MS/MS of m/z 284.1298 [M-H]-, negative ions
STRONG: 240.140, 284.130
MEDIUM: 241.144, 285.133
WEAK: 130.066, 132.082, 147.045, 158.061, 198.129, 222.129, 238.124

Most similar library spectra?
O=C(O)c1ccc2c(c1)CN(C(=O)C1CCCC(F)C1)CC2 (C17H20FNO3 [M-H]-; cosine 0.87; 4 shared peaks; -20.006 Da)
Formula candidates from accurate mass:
C17H19NO3 (+2.0 ppm), C11H20N5O2P (+5.7 ppm), C11H21F2NO5 (-6.0 ppm); 24 CHNOPSFCl formulas within 10 ppm
So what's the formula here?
C17H19NO3
Peak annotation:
240.140 C16H18NO-; 198.129 C14H16N-; 147.045 C9H7O2-; 130.066 C9H8N-
Which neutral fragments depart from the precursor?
CO2 (carbon dioxide) to 240.140
How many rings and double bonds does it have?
9
Can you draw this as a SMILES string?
C1=CCC(C(=O)N2CCc3cccc(C(=O)O)c3C2)CC1
Instrument:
Bruker timsTOF Pro 2
Collision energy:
20 eV
CCS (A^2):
169.9
